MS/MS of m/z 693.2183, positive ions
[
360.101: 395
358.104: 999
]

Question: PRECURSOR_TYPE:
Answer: [2M+Na]+
Question: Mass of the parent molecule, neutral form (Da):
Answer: 335.1149
Question: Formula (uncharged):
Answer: C15H18ClN5O2
Question: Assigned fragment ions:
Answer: 358.104 C15H18ClN5NaO2+
Question: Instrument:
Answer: Bruker timsTOF Pro 2
Question: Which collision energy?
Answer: 20/40/60 eV combined
Question: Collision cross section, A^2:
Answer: 275.1
